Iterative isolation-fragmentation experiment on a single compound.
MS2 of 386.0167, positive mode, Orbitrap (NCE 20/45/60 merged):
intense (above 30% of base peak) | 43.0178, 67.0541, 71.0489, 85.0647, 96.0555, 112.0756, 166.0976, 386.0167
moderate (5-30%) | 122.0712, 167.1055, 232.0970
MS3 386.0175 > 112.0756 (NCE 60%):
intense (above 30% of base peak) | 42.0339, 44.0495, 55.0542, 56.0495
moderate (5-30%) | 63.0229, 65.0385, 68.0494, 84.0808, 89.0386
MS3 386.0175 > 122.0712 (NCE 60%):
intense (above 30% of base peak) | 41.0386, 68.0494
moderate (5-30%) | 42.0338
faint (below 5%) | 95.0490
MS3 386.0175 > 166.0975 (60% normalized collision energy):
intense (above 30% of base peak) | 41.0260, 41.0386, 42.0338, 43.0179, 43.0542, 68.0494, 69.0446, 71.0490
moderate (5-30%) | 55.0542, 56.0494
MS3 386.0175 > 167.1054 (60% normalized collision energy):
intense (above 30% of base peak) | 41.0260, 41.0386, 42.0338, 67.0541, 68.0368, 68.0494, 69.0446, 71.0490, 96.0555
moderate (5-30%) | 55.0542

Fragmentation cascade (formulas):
C14H17BrN3O3S+ -(C8H9BrO3S)-> C6H8N3+
C14H17BrN3O3S+ -(C6H5BrO2S)-> C8H12N3O+
C14H17BrN3O3S+ -(C6H4BrO2S)-> C8H13N3O+
ADDUCT: [M+H]+
FORMULA: C14H16BrN3O3S
SMILES: O=S(=O)(Nc1cnn(CC2CCCO2)c1)c1cccc(Br)c1
